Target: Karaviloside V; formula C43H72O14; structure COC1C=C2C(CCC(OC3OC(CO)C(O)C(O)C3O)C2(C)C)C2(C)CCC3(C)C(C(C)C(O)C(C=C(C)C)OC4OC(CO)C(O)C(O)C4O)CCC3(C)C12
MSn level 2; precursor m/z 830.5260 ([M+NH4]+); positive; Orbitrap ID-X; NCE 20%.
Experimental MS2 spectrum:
313.2530 999 (C22H33O+) / 439.3575 895 (C30H47O2+) / 295.2425 749 (C22H31+) / 421.3469 625 (C30H45O+) / 161.1324 458 (C12H17+) / 323.2736 380 (C24H35+) / 341.2840 249 (C24H37O+) / 163.0598 163 (C6H11O5+) / 189.1639 126 (C14H21+) / 187.1480 115 (C14H19+) / 207.1741 109 (C14H23O+) / 233.1905 104 (C16H25O+) / 503.3359 80 (C30H47O6+) / 99.0802 79 (C6H11O+) / 137.1326 73 (C10H17+) / 403.3355 71 (C30H43+) / 213.1644 71 (C16H21+) / 201.1643 65 (C15H21+) / 251.1278 62 (C14H19O4+) / 219.1751 57 (C15H23O+)
